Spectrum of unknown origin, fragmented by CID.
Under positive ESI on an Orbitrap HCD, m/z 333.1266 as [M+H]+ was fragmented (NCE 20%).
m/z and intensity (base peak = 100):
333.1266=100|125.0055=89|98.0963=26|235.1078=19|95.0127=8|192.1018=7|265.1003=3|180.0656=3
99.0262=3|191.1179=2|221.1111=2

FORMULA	C17H20N2O3S
SMILES	Cc1csc(C(=O)NCC2CCN(C(=O)c3ccoc3)CC2)c1
